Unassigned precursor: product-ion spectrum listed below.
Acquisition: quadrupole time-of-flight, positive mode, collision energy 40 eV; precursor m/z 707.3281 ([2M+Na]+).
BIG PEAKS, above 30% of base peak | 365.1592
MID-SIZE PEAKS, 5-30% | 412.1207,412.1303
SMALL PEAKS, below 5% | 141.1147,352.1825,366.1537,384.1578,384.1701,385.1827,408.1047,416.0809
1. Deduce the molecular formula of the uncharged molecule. C18H22N4O3
2. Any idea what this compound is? N-[2-(cyclohex-1-en-1-yl)ethyl]-1,3-dimethyl-2,4-dioxo-1H,2H,3H,4H-pyrido[2,3-d]pyrimidine-7-carboxamide
3. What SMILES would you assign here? N(CCC1=CCCCC1)C(=O)c1ccc2c(=O)n(C)c(=O)n(C)c2n1
